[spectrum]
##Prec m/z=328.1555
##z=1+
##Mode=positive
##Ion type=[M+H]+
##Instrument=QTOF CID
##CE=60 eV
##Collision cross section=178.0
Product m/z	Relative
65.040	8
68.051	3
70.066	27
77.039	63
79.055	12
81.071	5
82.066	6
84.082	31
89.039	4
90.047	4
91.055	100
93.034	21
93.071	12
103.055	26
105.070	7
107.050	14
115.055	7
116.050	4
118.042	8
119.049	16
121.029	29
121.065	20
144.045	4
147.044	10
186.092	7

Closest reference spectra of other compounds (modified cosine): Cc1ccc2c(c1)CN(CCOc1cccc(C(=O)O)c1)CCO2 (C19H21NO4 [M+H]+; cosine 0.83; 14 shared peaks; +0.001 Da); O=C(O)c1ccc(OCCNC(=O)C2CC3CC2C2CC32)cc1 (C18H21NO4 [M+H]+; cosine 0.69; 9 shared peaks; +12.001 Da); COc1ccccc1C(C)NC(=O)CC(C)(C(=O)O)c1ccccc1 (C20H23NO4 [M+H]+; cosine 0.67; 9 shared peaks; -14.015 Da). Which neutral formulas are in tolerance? C16H22FNO5 (+0.1 ppm), C14H24F3NO2S (+0.7 ppm), C19H21NO4 (+3.6 ppm), C10H26N5O3PS (-3.6 ppm), C10H20F3N7S (+8.9 ppm); 38 CHNOPSFCl formulas within 10 ppm. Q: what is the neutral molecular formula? C19H21NO4. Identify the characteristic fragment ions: 91.055 = benzyl/tropylium, 77.039 = phenyl. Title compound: 3-[2-(3-methyl-2,3,4,5-tetrahydro-1,4-benzoxazepin-4-yl)ethoxy]benzoic acid. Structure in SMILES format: CC1COc2ccccc2CN1CCOc1cccc(C(=O)O)c1.
